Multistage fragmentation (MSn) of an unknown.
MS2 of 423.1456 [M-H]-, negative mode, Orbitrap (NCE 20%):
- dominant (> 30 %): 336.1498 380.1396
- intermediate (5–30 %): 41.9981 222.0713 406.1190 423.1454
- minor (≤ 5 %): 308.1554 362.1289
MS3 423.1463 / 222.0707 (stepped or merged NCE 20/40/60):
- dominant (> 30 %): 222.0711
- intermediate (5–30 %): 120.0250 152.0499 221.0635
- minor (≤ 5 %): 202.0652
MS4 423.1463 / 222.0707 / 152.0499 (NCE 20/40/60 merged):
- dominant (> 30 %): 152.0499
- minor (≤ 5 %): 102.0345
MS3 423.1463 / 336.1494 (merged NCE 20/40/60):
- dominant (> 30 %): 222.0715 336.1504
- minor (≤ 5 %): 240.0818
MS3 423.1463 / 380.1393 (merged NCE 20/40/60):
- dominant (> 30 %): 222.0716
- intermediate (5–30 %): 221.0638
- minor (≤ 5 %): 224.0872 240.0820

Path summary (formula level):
C22H20FN4O4-, minus C7H11N3O4 gives C15H9FN-
C22H20FN4O4-, minus C2HNO3 gives C20H19FN3O-
C22H20FN4O4-, minus CHNO gives C21H19FN3O3-
Which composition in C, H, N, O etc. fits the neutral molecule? C22H21FN4O4. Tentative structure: NC(=O)NCCCC(NC(=O)c1cc(-c2ccc(F)cc2)nc2ccccc12)C(=O)O. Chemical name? EiM08-22274.
